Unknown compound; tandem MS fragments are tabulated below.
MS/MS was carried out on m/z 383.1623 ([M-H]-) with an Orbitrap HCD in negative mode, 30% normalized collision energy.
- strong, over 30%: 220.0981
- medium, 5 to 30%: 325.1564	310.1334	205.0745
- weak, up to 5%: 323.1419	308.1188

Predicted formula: C21H24N2O5. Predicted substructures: amide, methoxy, benzene ring, pyrrolidine. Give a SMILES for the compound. COc1ccc(NC(=O)COc2ccc(C(=O)N3CCCC3)cc2OC)cc1.
